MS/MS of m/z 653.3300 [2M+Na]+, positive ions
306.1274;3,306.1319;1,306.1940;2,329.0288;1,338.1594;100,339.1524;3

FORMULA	C16H21N5O2
FRAGMENTS	338.1594 C16H21N5NaO2+
RDBE	9
SMILES	c1cnn(CCCC(=O)N2CCCC2c2noc(C3CC3)n2)c1
INSTRUMENT	Bruker timsTOF Pro 2
COLLISION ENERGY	20 eV
CCS	244.6
